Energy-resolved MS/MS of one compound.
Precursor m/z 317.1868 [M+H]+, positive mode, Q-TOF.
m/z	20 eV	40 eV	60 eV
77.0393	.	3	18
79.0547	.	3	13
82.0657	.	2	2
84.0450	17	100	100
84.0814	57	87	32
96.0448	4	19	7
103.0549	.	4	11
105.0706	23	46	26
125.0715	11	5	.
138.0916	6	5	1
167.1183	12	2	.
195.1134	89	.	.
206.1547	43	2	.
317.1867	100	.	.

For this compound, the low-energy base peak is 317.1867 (C18H25N2O3+) and the high-energy base peak is 84.0450 (C4H6NO+).
1. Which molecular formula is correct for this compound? C18H24N2O3
2. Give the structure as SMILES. O=C1CCC(C(=O)N2CCC(OCCc3ccccc3)CC2)N1
